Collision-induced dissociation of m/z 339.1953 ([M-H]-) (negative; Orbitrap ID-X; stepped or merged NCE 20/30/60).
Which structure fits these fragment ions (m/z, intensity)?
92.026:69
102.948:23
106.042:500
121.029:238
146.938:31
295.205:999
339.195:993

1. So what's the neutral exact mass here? 340.2038
2. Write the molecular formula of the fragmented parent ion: C22H27O3-
3. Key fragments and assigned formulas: 295.205 C21H27O-; 121.029 C7H5O2-; 106.042 C7H6O-; 92.026 C6H4O-
4. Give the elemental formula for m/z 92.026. C6H4O-
5. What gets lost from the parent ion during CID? CO2 (carbon dioxide) to 295.205
6. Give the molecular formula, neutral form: C22H28O3
7. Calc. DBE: 9
8. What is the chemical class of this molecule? Phenylpropanoids and polyketides > Stilbenes
9. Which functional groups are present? carboxylic acid, phenol, benzene ring
10. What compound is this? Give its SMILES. C(CCCCCC)c1ccc(CCc2cccc(O)c2C(=O)O)cc1
